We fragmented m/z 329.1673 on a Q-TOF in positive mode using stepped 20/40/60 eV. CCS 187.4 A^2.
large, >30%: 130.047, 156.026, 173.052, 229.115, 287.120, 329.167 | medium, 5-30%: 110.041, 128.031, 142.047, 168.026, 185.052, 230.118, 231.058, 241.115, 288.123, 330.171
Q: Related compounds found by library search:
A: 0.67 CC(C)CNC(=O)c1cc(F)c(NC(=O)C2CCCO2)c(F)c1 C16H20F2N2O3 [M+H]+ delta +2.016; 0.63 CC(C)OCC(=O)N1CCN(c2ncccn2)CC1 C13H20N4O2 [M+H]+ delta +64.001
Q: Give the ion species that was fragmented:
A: [M+H]+
Q: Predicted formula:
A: C16H22F2N2O3
Q: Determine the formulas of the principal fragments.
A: 287.120 C13H17F2N2O3+; 229.115 C11H15F2N2O+; 156.026 C7H4F2NO+
Q: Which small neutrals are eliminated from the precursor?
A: C3H6 (propene) to 287.120
Q: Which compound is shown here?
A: 3,5-difluoro-N-(2-methylpropyl)-4-[2-(propan-2-yloxy)acetamido]benzamide
Q: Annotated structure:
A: CC(C)CNC(=O)c1cc(F)c(NC(=O)COC(C)C)c(F)c1
